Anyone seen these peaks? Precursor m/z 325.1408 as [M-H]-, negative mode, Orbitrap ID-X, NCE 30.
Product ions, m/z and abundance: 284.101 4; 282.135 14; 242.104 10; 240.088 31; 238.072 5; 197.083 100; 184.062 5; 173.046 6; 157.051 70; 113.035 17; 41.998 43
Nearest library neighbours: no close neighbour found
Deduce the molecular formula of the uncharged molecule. C16H18N6O2
Fragment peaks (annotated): 242.104 C12H12N5O-, 240.088 C12H10N5O-, 197.083 C11H9N4-, 157.051 C8H5N4-, 41.998 CNO-
Anything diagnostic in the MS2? 41.998 = cyanate
Structure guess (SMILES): CC(C)NC(=O)Cc1nnc2cc(-c3nc(C4CC4)no3)ccn12
Library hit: 2-[7-(3-CYCLOPROPYL-1,2,4-OXADIAZOL-5-YL)-[1,2,4]TRIAZOLO[4,3-A]PYRIDIN-3-YL]-N-(PROPAN-2-YL)ACETAMIDE
